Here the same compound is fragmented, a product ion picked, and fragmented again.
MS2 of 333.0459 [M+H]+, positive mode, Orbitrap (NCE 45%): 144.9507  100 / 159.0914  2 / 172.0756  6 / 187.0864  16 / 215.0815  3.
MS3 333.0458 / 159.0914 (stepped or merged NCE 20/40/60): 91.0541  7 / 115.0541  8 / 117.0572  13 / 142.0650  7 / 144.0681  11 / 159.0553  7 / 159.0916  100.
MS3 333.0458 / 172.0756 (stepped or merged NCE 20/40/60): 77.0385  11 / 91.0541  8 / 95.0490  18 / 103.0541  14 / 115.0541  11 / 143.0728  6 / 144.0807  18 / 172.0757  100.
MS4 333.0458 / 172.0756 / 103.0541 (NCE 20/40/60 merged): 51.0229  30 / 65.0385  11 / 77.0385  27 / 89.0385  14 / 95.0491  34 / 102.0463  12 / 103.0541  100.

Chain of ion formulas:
C16H14ClN2O2S+, minus C6H3ClO2S gives C10H11N2+
C16H14ClN2O2S+, minus C5H4ClNOS gives C11H10NO+
1. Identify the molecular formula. C16H13ClN2O2S
2. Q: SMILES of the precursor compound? Cc1coc(-c2cc(NC(=O)c3ccc(Cl)s3)ccc2C)n1
